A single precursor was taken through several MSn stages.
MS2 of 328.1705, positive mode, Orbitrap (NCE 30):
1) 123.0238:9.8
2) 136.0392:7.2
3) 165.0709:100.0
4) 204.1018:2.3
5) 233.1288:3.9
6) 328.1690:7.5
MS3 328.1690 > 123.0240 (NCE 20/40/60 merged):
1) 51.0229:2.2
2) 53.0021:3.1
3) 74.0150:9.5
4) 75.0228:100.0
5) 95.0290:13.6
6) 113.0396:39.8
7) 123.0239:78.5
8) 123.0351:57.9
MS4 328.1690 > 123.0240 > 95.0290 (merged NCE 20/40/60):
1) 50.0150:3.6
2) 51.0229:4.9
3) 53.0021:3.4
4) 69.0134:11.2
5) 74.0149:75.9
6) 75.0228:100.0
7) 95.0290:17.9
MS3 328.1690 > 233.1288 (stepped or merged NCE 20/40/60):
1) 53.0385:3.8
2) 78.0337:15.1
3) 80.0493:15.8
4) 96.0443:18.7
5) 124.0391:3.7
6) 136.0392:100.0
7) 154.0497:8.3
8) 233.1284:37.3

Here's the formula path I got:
C20H23FNO2+ -(C13H19NO)-> C7H4FO+ -(CO)-> C6H4F+
Adduct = [M+H]+
Formula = C20H22FNO2
Smiles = O=C(CCCN1CCOC(c2ccccc2)C1)c1ccc(F)cc1
